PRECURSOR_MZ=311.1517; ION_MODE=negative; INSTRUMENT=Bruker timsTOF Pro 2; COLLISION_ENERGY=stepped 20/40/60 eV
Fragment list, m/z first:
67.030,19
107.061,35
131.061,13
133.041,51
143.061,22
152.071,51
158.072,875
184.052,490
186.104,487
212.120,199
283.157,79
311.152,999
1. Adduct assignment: [M-H]-
2. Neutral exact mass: 312.1586
3. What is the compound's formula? C17H20N4O2
4. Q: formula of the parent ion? C17H19N4O2-
5. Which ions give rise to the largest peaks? 283.157 C16H19N4O-; 184.052 C10H6N3O-; 158.072 C9H8N3-; 152.071 C8H10NO2-; 133.041 C7H5N2O-
6. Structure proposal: C=C(C)CN(CC)C(=O)C(=O)Nc1cccc(-n2ccnc2)c1
